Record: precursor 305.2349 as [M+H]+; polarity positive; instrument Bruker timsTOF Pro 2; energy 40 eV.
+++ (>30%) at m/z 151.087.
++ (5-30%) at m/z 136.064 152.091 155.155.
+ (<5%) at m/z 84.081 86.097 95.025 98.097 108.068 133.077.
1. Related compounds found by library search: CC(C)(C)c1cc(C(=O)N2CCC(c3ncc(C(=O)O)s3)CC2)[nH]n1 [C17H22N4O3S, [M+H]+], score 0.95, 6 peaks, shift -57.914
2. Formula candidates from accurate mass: C17H28N4O (+4.3 ppm), C14H32N4OS (-6.8 ppm), C10H25FN10 (+9.4 ppm); 8 CHNOPSFCl formulas within 10 ppm
3. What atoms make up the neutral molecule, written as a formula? C17H28N4O
4. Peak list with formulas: 155.155 C9H19N2+; 151.087 C8H11N2O+; 136.064 C7H8N2O+; 95.025 C4H3N2O+
5. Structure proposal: CC1CN(C(=O)c2c[nH]nc2C(C)(C)C)CCN(C2CC2)C1
